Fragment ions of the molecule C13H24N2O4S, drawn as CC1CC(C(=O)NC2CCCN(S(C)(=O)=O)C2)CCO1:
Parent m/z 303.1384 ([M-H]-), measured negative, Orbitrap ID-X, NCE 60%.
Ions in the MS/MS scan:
peak(41.9981, 100.0)
peak(181.1340, 71.5)
peak(195.1494, 57.3)
peak(93.9963, 53.5)
peak(78.9854, 52.5)
peak(63.9619, 45.8)
peak(225.1604, 30.3)
peak(98.0606, 20.9)
